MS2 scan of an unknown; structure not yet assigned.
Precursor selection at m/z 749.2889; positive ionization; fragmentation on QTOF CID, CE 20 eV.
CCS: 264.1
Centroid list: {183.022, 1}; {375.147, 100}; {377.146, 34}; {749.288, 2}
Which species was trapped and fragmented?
[2M+H]+
Determine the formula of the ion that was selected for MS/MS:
C40H47Cl2N4O6+
Label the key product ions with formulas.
375.147 C20H24ClN2O3+
Top-ranked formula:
C20H23ClN2O3
Predicted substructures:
amide, secondary amine, benzene ring, aryl chloride
Proposed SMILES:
CCCC(=O)Nc1cccc(CNCc2cc(Cl)c3c(c2)OCCO3)c1
Name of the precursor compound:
N-[3-({[(8-chloro-2,3-dihydro-1,4-benzodioxin-6-yl)methyl]amino}methyl)phenyl]butanamide
